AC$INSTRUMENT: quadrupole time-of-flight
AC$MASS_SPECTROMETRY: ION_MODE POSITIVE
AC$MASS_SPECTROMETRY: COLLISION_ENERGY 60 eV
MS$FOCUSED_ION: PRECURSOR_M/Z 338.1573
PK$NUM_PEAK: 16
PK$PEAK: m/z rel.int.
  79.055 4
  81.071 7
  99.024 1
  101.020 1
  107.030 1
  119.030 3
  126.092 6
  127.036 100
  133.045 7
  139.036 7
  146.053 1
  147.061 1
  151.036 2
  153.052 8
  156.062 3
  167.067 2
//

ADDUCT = [M+H]+
NEUTRAL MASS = 337.1489
PRECURSOR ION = C18H22F2NO3+
FRAGMENTS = 153.052 C9H7F2+, 139.036 C8H5F2+, 127.036 C7H5F2+, 126.092 C7H12NO+, 81.071 C6H9+
FORMULA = C18H21F2NO3
RDBE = 8
GROUPS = carboxylic acid; amide; benzene ring; aryl fluoride
SMILES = O=C(O)C1CCC(NC(=O)C2(c3c(F)cccc3F)CCC2)CC1
